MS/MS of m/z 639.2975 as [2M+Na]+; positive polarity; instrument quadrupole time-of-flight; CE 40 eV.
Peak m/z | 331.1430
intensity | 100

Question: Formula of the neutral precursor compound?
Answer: C16H21FN2O3
